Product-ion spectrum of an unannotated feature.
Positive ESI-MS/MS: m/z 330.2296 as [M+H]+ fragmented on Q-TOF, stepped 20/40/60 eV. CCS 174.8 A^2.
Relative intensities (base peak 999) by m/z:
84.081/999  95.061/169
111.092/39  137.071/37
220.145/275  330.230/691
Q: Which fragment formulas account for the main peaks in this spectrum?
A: 220.145 C12H18N3O+; 95.061 C5H7N2+; 84.081 C5H10N+
Q: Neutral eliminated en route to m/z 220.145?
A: C6H10N2
Q: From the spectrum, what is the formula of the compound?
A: C18H27N5O
Q: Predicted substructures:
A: amide; piperidine; imidazole; pyrazole
Q: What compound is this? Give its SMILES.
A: CC(C)c1nccn1C1CCCN(C(=O)CCc2cnn(C)c2)C1
Q: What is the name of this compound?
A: 3-(1-methyl-1H-pyrazol-4-yl)-1-{3-[2-(propan-2-yl)-1H-imidazol-1-yl]piperidin-1-yl}propan-1-one
